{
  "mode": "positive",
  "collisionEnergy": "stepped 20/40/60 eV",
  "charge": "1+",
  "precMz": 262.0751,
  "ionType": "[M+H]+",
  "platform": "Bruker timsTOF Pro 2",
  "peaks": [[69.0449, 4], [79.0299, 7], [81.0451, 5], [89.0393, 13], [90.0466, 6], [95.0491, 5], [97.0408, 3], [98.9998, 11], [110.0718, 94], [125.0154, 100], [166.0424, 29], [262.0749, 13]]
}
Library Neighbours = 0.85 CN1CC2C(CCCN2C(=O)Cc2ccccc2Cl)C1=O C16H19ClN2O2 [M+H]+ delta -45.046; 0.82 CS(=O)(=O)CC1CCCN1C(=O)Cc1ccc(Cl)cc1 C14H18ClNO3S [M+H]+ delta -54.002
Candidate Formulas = C13H12ClN3O (+3.6 ppm), C8H17F2NO2S2 (+3.6 ppm), C7H13F2NO7 (+7.0 ppm), C8H18ClFNO3P (-7.1 ppm); 27 CHNOPSFCl formulas within 10 ppm
Formula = C13H12ClN3O
Precursor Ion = C13H13ClN3O+
Fragments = 166.0424 C9H9ClN+; 125.0154 C7H6Cl+; 110.0718 C5H8N3+; 89.0393 C7H5+; 79.0299 C4H3N2+
Diagnostic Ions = 125.0154 = chlorobenzyl
Groups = amide; benzene ring; aryl chloride
Smiles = CN(C(=O)Cc1cccc(Cl)c1)c1cnccn1
